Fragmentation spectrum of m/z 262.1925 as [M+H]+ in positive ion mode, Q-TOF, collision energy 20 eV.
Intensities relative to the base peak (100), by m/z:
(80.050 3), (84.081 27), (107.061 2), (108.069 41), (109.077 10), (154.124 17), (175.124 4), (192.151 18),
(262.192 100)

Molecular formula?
C15H23N3O
Structure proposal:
CC(C)C(=O)N1CCC(NCc2ccncc2)CC1
